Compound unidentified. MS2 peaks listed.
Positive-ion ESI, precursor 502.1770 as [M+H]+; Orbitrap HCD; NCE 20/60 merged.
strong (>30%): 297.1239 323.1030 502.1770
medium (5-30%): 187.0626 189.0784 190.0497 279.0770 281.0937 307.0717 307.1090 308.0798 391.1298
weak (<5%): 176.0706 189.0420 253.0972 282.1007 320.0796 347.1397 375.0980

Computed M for [M+H]+: 502.1770 - 1.0073 = 501.1697
178 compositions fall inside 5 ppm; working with C28H24FN3O5 (-0.5 ppm; RDBE 18).
MS2 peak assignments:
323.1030 C18H15N2O4+, loss of C10H10FNO
307.0717 C17H11N2O4+, loss of C11H14FNO
297.1239 C17H17N2O3+, loss of C11H8FNO2
190.0497 C10H8NO3+, loss of C18H17FN2O2
187.0626 C11H9NO2+, loss of C17H16FN2O3
Fragment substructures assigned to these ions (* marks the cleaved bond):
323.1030 *C(=O)Nc1ccc(Oc2ccnc3cc(OC)c(OC)cc23)cc1
297.1239 *Nc1ccc(Oc2ccnc3cc(OC)c(OC)cc23)cc1
187.0626 *c1ccnc2cc(OC)c(OC)cc12
Can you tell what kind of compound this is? Ethers
On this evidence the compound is Cabozantinib (C28H24FN3O5), SMILES COc1cc2nccc(Oc3ccc(NC(=O)C4(C(=O)Nc5ccc(F)cc5)CC4)cc3)c2cc1OC.
